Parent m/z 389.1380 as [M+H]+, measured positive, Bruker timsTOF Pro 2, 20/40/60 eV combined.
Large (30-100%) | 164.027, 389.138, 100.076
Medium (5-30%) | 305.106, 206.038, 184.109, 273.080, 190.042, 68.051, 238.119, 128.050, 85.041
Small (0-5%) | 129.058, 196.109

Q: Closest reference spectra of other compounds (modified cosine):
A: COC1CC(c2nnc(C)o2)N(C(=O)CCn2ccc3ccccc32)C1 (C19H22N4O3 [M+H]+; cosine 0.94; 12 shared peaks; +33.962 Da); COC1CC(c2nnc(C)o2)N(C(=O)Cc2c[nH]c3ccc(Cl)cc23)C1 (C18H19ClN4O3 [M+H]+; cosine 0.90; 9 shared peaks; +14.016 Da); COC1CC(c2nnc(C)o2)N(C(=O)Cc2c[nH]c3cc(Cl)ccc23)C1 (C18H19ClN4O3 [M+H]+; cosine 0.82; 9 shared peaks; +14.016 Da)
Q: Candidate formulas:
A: C10H14F6N10 (0.0 ppm), C16H30ClFO3S2 (-0.4 ppm), C16H21F5O5 (-0.5 ppm), C19H21ClN4O3 (+1.3 ppm), C16H22ClF5N2O (-8.7 ppm); 139 CHNOPSFCl formulas within 10 ppm
Q: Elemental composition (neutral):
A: C19H21ClN4O3
Q: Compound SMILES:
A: N1(C(=O)CCn2ccc3cc(Cl)ccc32)CC(OC)CC1c1nnc(C)o1
